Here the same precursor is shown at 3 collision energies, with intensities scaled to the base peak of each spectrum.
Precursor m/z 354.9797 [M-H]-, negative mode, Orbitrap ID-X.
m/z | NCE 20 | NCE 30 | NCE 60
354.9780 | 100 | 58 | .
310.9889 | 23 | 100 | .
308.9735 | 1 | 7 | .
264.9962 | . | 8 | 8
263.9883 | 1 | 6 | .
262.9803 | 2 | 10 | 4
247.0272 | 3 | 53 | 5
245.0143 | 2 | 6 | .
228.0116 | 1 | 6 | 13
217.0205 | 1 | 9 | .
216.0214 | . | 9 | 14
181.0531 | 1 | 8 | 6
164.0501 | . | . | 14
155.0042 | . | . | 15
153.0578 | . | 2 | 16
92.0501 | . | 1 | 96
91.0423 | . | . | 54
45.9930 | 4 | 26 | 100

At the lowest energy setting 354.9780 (C13H8ClN2O6S-) is the base peak; at the highest, 45.9930 (NO2-) is.
- Write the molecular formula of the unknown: C13H9ClN2O6S
- Molecule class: Sulfanilides
- Give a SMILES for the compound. C(=O)(O)c1ccccc1NS(=O)(=O)c1ccc(Cl)c([N+](=O)[O-])c1
